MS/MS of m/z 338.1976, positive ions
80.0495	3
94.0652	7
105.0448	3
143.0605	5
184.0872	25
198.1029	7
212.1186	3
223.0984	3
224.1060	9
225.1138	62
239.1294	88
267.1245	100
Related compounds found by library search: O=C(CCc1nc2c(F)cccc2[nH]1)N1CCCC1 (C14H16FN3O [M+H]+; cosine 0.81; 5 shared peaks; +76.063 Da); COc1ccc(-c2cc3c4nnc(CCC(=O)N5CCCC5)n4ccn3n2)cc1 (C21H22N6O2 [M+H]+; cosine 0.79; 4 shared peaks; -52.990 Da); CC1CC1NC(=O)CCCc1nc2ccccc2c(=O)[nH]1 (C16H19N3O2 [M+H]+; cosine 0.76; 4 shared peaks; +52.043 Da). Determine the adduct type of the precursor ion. [M+H]+. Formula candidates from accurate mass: C19H23N5O (+0.2 ppm), C11H24F5N5O (+0.7 ppm), C16H32FNOS2 (-1.8 ppm), C11H27N7O3S (+2.1 ppm), C18H27NO5 (+4.2 ppm); 12 CHNOPSFCl formulas within 5 ppm. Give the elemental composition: C19H23N5O. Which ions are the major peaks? 267.1245 C15H15N4O+, 239.1294 C14H15N4+, 225.1138 C13H13N4+. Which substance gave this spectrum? 4-METHYL-2-(PYRIDIN-3-YL)-8-[2-(PYRROLIDIN-1-YL)ETHYL]-5H,6H,7H,8H-PYRIDO[2,3-D]PYRIMIDIN-7-ONE. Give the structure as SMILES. Cc1nc(-c2cccnc2)nc2c1CCC(=O)N2CCN1CCCC1. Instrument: Orbitrap ID-X. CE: 60% (normalized).
